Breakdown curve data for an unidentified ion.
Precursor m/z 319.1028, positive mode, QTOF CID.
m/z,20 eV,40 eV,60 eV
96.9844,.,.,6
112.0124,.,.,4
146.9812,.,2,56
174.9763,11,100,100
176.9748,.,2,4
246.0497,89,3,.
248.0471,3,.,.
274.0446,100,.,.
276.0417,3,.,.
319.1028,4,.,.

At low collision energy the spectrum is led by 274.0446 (C12H11ClF2NO2+); at high energy, 174.9763 (C7H2ClF2O+) takes over.
How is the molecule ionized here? [M+H]+. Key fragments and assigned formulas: 274.0446 C12H11ClF2NO2+; 246.0497 C11H11ClF2NO+; 174.9763 C7H2ClF2O+; 146.9812 C6H2ClF2+. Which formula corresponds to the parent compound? C14H17ClF2N2O2. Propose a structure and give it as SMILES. CCNC(=O)C(C)(C)CNC(=O)c1cc(F)c(Cl)cc1F.
